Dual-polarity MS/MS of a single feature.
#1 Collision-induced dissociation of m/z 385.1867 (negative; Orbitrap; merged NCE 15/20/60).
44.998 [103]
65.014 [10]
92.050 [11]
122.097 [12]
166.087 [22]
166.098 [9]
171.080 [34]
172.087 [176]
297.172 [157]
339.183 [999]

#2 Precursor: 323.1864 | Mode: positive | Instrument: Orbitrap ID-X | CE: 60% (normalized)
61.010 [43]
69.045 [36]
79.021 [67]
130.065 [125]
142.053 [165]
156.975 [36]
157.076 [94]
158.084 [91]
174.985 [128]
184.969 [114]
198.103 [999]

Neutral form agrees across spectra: 340.1885 from 385.1867 as [M+HCOO]-; 340.1897 from 323.1864 as [M+H-H2O]+.
FORMULA: C19H24N4O2
FRAGMENTS: from the [M+H-H2O]+ precursor, 198.103 C12H12N3+; 158.084 C10H10N2+; 157.076 C10H9N2+; 142.053 C9H6N2+; 69.045 C3H5N2+
NAME: 1-acetamido-N-(5-methyl-1-phenyl-1H-pyrazol-3-yl)cyclohexane-1-carboxamide
SMILES: CC(=O)NC1(C(=O)Nc2cc(C)n(-c3ccccc3)n2)CCCCC1
